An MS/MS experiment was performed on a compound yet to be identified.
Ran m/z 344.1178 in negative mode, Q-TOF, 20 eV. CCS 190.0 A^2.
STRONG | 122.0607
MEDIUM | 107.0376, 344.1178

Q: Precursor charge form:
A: [M-H]-
Q: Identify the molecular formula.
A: C18H20ClN3O2
Q: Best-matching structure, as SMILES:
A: COc1cccc(CC(=O)NC2CCN(c3ccc(Cl)cc3)C2)n1
Q: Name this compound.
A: N-[1-(4-chlorophenyl)pyrrolidin-3-yl]-2-(6-methoxypyridin-2-yl)acetamide
